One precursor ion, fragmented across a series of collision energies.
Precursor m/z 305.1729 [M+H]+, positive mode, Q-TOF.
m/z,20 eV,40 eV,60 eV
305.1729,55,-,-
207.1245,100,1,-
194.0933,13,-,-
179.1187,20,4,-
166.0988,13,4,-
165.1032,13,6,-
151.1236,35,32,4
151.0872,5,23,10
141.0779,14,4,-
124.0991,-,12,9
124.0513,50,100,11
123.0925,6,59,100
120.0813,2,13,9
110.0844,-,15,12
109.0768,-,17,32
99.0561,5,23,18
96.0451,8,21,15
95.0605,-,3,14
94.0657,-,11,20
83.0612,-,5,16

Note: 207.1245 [C10H15N4O+] is the top peak at low CE, replaced by 123.0925 [C7H11N2+] once the energy is high.
{"fragments": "207.1245 C10H15N4O+; 194.0933 C9H12N3O2+; 166.0988 C8H12N3O+; 165.1032 C9H13N2O+; 151.0872 C8H11N2O+; 141.0779 C5H9N4O+; 124.0513 C5H6N3O+; 123.0925 C7H11N2+", "formula": "C14H20N6O2", "smiles": "Cc1c(C(=O)NC2CCCC2Oc2cnn(C)c2)nnn1C", "name": "1,5-dimethyl-N-[(1S,2R)-2-[(1-methyl-1H-pyrazol-4-yl)oxy]cyclopentyl]-1H-1,2,3-triazole-4-carboxamide"}
